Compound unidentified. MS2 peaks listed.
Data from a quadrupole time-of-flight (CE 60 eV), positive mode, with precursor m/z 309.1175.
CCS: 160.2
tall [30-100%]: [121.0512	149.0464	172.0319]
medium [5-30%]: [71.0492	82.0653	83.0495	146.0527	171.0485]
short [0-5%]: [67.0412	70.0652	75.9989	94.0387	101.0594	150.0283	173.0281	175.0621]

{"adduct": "[M+H]+", "neutral_mass": "308.1096", "precursor_ion": "C11H16F3N4O3+", "fragments": "172.0319 C6H4F2N3O+, 146.0527 C5H6F2N3+, 121.0512 C5H5N4+", "formula": "C11H15F3N4O3", "rdbe": "5", "groups": "alcohol; urea; pyrazole; trifluoromethyl", "smiles": "Cn1cc(NC(=O)NC2(CO)CCOC2)c(C(F)(F)F)n1"}
